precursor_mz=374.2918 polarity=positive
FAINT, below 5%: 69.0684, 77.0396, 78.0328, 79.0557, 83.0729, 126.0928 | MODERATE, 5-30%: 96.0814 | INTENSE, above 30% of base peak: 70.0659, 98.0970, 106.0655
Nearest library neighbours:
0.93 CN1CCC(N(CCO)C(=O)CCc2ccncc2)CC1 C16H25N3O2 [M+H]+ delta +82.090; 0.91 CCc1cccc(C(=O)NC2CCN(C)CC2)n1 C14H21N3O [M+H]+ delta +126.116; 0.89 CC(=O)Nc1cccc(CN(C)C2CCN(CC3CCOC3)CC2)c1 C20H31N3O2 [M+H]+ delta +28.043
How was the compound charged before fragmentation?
[M+H]+
exact_mass_neutral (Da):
373.2842
Best-fit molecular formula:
C21H35N5O
SMILES:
c1cncc(C(C)N(CC)C(=O)NC2CCN(C3CCN(C)CC3)CC2)c1
Which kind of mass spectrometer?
Bruker timsTOF Pro 2
Collision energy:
60 eV
Collision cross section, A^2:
193.3
